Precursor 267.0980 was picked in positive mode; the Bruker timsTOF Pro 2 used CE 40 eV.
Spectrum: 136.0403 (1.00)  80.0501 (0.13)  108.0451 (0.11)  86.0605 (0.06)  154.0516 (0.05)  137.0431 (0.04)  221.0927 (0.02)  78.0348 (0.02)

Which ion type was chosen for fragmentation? [M+H]+
Candidate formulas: C12H14N2O5 (+1.7 ppm), C15H19ClS (+4.2 ppm), C10H19O6P (-4.5 ppm), C7H15ClF4N4 (-5.3 ppm), C12H14F4O2 (-8.5 ppm); 24 CHNOPSFCl formulas within 10 ppm
Formula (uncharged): C12H14N2O5
Calculate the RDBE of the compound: 7
Present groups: carboxylic acid, amide, morpholine
SMILES: O=C(O)C1COCCN1C(=O)c1coc(C2CC2)n1
